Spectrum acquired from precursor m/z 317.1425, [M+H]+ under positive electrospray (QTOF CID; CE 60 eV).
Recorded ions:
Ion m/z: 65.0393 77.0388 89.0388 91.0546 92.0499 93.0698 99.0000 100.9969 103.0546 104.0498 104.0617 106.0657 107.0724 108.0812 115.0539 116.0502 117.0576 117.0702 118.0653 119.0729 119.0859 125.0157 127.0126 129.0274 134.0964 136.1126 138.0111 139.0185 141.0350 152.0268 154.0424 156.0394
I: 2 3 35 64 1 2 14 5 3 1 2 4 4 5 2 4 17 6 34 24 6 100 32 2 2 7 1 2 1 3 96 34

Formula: C18H21ClN2O
Smiles: CCc1cccc(C)c1NC(=O)CNc1cccc(Cl)c1C
